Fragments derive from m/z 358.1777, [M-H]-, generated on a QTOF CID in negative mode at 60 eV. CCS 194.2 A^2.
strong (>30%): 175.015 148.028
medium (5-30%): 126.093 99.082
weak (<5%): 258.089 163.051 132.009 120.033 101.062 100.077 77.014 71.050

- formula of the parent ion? C19H24N3O4-
- Annotated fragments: 175.015 C8H3N2O3-; 148.028 C7H4N2O2-; 132.009 C7H2NO2-; 126.093 C7H12NO-; 99.082 C6H11O-
- Suggest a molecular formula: C19H25N3O4
- What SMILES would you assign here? CCC(C)C(=O)N1CCCC(C(=O)Nc2ccc3c(c2)oc(=O)n3C)C1
